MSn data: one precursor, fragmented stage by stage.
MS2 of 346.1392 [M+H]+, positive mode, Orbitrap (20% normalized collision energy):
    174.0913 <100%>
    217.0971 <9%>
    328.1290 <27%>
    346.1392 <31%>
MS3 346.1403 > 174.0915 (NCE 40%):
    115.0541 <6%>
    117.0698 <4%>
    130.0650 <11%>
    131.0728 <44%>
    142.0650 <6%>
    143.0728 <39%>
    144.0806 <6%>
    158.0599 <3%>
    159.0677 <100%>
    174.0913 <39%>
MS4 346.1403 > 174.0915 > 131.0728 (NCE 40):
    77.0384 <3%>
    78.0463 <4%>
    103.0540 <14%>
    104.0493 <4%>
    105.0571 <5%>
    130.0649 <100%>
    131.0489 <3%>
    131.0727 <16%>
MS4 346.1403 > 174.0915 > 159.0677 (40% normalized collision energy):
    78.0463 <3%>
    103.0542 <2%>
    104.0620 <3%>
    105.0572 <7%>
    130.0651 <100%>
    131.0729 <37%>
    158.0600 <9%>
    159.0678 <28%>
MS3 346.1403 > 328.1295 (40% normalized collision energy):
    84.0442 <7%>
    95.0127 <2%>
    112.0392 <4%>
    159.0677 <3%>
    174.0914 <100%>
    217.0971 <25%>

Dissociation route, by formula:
C17H20N3O5+ -(C6H8N2O4)-> C11H12NO+ -(C2H3O)-> C9H9N+
C17H20N3O5+ -(C6H8N2O4)-> C11H12NO+ -(CH3)-> C10H9NO+
C17H20N3O5+ -(H2O)-> C17H18N3O4+
1. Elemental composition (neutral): C17H19N3O5
2. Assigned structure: COc1ccc2[nH]cc(CCN3C(=O)NC(CCC(=O)O)C3=O)c2c1
